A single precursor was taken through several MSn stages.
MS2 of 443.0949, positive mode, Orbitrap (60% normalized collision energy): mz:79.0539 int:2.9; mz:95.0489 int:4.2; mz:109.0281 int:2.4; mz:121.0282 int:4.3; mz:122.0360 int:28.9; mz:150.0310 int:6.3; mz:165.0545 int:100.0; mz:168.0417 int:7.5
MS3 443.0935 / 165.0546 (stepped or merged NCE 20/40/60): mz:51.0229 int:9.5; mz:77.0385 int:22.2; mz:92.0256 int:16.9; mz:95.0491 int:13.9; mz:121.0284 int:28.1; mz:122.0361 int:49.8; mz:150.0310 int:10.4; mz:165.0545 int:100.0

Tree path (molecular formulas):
C21H20ClN4O3S+, minus C12H11ClN4S gives C9H9O3+
Question: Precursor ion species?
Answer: [M+H]+
Question: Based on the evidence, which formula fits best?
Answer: C21H19ClN4O3S
Question: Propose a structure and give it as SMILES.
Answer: COc1cccc(C(=O)N(CCn2cccn2)c2nc3c(Cl)cccc3s2)c1OC
